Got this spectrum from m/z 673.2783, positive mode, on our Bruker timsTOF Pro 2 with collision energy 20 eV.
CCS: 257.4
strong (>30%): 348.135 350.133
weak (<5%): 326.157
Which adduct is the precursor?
[2M+Na]+
What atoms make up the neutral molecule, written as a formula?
C17H24ClNO3
Elemental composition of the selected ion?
C34H48Cl2N2NaO6+
